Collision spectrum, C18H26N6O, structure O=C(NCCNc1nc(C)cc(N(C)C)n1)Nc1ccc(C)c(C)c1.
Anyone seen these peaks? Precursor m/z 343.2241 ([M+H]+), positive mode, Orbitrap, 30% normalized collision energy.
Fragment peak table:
tall, 30-100%:
196.1556 [C9H18N5+]	222.1349 [C10H16N5O+]
medium, 5-30%:
179.1290 [C9H15N4+]	343.2236 [C18H27N6O+]
short, 0-5%:
191.1178 [C11H15N2O+]
